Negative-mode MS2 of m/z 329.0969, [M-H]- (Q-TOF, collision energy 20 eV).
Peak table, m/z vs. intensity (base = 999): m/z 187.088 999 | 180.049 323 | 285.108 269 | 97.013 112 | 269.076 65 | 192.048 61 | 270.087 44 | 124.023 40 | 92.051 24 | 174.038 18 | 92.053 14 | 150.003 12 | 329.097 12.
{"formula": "C17H18N2O3S", "groups": "carboxylic acid, lactam, tertiary amine, benzene ring, thiophene", "smiles": "C1(=O)C(N(C)Cc2ccsc2C(=O)O)CCN1c1ccccc1"}
